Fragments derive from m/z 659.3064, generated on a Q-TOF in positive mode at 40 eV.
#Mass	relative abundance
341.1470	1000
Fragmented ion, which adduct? [2M+Na]+. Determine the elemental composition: C17H22N2O4. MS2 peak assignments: 341.1470 C17H22N2NaO4+.
